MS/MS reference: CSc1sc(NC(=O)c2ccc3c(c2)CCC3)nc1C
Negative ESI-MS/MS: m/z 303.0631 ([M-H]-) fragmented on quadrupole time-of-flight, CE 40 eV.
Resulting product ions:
142.9745	0.52 "C4H3N2S2-"
185.0722	1.00
288.0404	0.64 "C14H12N2OS2-"
